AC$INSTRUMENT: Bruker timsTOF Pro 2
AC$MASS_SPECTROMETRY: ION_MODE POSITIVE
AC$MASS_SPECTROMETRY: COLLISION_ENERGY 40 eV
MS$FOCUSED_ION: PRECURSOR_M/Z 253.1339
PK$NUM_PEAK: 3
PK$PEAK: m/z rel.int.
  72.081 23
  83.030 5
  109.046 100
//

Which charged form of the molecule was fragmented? [M+H]+. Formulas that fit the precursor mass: C13H17FN2O2 (-3.1 ppm), C14H21O2P (-5.1 ppm), C15H21ClO (-5.8 ppm); 12 CHNOPSFCl formulas within 10 ppm. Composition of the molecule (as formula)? C13H17FN2O2. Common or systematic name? 3-[2-(3-fluorophenyl)acetamido]-2,2-dimethylpropanamide. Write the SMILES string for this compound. CC(C)(CNC(=O)Cc1cccc(F)c1)C(N)=O.
